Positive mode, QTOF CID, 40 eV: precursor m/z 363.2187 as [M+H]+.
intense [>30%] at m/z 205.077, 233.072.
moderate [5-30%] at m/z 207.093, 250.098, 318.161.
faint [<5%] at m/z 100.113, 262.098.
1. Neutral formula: C22H26N4O
2. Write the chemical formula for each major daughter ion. 318.161 C20H20N3O+; 250.098 C15H12N3O+; 233.072 C15H9N2O+; 207.093 C14H11N2+; 205.077 C14H9N2+
3. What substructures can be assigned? amide, tertiary amine, benzene ring, pyridine
4. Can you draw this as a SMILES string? CC(C)C(CNC(=O)c1cc(-c2ccncc2)nc2ccccc12)N(C)C
